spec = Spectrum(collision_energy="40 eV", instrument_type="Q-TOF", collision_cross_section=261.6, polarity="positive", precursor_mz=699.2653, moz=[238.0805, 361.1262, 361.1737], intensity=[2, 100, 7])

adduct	[2M+Na]+
formula	C18H18N4O3
